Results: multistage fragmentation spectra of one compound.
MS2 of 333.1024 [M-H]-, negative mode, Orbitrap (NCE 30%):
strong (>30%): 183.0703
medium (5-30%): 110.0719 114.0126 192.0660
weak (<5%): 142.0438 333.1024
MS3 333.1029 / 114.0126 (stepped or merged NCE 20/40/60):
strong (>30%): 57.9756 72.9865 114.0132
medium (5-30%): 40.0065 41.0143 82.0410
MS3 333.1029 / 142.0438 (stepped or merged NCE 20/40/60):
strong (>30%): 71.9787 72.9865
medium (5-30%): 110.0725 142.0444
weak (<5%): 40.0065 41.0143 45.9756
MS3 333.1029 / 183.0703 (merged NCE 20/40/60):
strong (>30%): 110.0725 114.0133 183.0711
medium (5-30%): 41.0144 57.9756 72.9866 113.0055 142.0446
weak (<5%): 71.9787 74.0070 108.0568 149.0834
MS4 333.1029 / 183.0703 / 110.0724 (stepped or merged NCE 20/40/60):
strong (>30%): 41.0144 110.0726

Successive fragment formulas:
C15H17N4O3S-, minus C12H13NO3 gives C3H4N3S-
C15H17N4O3S-, minus C10H9NO3 gives C5H8N3S-
C15H17N4O3S-, minus C8H6O3 gives C7H11N4S-
1. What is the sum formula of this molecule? C15H18N4O3S
2. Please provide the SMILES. c1c(OC)ccc(C(=O)N2CCN(c3nnc(C)s3)CC2)c1O
